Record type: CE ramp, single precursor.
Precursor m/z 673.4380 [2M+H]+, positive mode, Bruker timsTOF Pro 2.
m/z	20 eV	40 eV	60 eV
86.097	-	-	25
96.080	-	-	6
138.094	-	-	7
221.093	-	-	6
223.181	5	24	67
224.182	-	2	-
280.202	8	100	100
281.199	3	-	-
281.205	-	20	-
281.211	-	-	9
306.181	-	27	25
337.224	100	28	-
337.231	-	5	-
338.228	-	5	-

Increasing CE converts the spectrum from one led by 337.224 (C17H29N4O3+) to one led by 280.202 (C15H26N3O2+).
Q: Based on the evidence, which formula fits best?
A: C17H28N4O3
Q: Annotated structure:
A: CNC(=O)NCC(=O)N1CCC2(CC1)CC2C(=O)N1CCCCC1
